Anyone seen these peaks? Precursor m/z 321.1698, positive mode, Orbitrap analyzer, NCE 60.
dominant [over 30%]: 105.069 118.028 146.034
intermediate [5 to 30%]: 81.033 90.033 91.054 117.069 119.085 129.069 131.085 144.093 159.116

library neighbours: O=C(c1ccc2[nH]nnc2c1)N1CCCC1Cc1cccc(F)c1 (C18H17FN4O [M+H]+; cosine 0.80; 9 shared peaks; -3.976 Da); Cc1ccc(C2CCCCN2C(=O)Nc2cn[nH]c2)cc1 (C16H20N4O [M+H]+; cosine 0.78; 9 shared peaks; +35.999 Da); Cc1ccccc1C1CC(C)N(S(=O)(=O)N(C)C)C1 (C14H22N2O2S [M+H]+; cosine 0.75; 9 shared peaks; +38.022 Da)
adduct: [M+H]+
candidate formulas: C11H24N6O3S (-1.7 ppm), C19H20N4O (-3.7 ppm), C13H24F4O4 (+4.5 ppm), C11H22ClFN8 (-4.6 ppm), C19H25FOS (+4.7 ppm); 16 CHNOPSFCl formulas within 5 ppm
formula: C19H20N4O
fragments: 146.034 C7H4N3O+; 144.093 C11H12+; 131.085 C10H11+; 129.069 C10H9+; 117.069 C9H9+; 105.069 C8H9+; 91.054 C7H7+; 90.033 C6H4N+
smiles: Cc1ccccc1C1CCN(C(=O)c2ccc3n[nH]nc3c2)CC1
